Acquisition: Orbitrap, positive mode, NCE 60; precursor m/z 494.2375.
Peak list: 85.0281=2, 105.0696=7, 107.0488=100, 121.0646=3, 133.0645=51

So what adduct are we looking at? [M+NH4]+
What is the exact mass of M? 476.2046
What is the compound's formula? C25H32O9
Peak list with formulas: 133.0645 C9H9O+, 107.0488 C7H7O+, 105.0696 C8H9+
To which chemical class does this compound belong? Phenylpropanoids and polyketides > Diarylheptanoids > Linear diarylheptanoids
Write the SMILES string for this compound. O=C(CCc1ccc(O)cc1)CC(CCc1ccc(O)cc1)OC1OC(CO)C(O)C(O)C1O
Give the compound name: 1,7-bis(4-hydroxyphenyl)-5-[(2R,3R,4S,5S,6R)-3,4,5-trihydroxy-6-(hydroxymethyl)oxan-2-yl]oxyheptan-3-one
Natural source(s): Betula platyphylla, Betula pendula, Alnus japonica, Betula papyrifera and 10 more
